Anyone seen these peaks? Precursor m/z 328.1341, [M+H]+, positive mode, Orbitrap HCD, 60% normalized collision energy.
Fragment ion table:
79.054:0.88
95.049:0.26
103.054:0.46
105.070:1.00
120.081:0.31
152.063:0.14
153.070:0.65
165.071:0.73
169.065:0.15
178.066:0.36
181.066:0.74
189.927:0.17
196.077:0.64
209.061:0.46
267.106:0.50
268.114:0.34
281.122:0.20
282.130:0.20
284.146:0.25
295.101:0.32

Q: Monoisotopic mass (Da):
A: 327.1259
Q: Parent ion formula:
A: C22H18NO2+
Q: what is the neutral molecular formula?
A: C22H17NO2
Q: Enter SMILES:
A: Cc1ccc(-n2c(=O)c3ccccc3c3ccccc3c2=O)c(C)c1
